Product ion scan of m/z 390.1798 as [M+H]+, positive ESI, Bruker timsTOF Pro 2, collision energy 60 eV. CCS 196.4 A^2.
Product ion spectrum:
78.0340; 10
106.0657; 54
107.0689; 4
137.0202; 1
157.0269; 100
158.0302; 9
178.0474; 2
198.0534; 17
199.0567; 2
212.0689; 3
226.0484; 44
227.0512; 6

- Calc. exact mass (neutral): 389.1715
- Formula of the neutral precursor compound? C21H22F3N3O
- Product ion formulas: 226.0484 C11H7F3NO+, 198.0534 C10H7F3N+, 78.0340 C5H4N+
- Does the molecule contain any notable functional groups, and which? amide; benzene ring; pyridine; indole; trifluoromethyl
- SMILES: c1cccnc1CCN(CCC)C(=O)c1cc2cc(C(F)(F)F)ccc2n1C
